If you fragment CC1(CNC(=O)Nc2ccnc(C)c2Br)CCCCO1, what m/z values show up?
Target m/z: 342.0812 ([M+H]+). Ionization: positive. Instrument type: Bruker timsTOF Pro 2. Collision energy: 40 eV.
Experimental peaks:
[108.0685]=7 [C6H8N2+]
[186.9867]=100 [C6H8BrN2+]
[212.9662]=10 [C7H6BrN2O+]
CCS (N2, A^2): 169.2
